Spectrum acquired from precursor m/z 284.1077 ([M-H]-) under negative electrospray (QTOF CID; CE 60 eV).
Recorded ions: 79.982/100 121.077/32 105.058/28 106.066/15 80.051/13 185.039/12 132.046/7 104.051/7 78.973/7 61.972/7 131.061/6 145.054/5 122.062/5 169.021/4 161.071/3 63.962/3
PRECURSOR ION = C12H18N3O3S-
FRAGMENTS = 185.039 C7H9N2O2S-; 132.046 C8H6NO-; 106.066 C7H8N-; 105.058 C7H7N-; 104.051 C7H6N-; 80.051 C5H6N-; 79.982 H2NO2S-; 78.973 HNO2S-
FORMULA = C12H19N3O3S
SMILES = Cc1cc(NC(=O)C(N)C(C)C)cc(S(N)(=O)=O)c1
